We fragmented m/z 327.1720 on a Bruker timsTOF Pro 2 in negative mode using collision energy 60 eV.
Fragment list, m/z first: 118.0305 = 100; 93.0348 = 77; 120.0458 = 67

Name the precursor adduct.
[M-H]-
Which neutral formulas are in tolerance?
C19H24N2O3 (+1.8 ppm), C17H26F2N2S (+2.4 ppm), C16H31ClF2S (-3.1 ppm), C17H29O4P (-3.3 ppm), C13H25N6O2P (+4.9 ppm); 38 CHNOPSFCl formulas within 10 ppm
Neutral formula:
C19H24N2O3
Which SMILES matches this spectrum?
CC1(C)CC(NC(=O)CC2(C#N)CCOCC2)c2ccccc2O1
